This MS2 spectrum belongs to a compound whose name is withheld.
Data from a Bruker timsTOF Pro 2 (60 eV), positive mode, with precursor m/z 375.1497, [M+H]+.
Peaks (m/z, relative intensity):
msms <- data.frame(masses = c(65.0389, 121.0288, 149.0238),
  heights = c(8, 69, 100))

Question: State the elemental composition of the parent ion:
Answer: C18H23N4O3S+
Question: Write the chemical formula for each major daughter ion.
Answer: 149.0238 C8H5O3+; 121.0288 C7H5O2+; 65.0389 C5H5+
Question: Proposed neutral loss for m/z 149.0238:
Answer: C10H18N4S
Question: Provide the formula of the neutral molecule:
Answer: C18H22N4O3S
Question: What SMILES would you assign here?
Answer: CC(C)Cc1nsc(N2CCN(C(=O)c3ccc4c(c3)OCO4)CC2)n1
